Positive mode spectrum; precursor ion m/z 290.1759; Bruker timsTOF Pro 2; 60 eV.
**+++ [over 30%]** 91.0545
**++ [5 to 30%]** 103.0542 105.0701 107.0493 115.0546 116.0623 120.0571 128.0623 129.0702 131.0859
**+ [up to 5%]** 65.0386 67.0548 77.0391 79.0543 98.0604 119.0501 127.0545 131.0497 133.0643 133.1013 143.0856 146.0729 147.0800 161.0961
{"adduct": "[M+H]+", "diagnostic_ions": "107.0493 = hydroxybenzyl, 91.0545 = benzyl/tropylium, 77.0391 = phenyl", "formula": "C17H23NO3", "rdbe": "7", "groups": "amide; benzene ring", "smiles": "O=C(COc1ccc2c(c1)CCCC2)NC1CCOCC1", "name": "N-(oxan-4-yl)-2-(5,6,7,8-tetrahydronaphthalen-2-yloxy)acetamide"}
